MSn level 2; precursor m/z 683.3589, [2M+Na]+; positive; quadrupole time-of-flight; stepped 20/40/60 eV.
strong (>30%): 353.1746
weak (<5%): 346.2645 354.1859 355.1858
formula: C18H23FN4O
fragments: 353.1746 C18H23FN4NaO+
